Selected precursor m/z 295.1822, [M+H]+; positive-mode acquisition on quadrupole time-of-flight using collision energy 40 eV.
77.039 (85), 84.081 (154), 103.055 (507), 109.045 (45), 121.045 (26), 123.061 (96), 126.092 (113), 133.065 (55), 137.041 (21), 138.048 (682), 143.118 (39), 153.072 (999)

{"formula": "C16H23FN2O2", "smiles": "CC(=O)N1CCC(NC(C)c2cc(F)ccc2OC)CC1", "name": "1-(4-{[1-(5-fluoro-2-methoxyphenyl)ethyl]amino}piperidin-1-yl)ethan-1-one"}
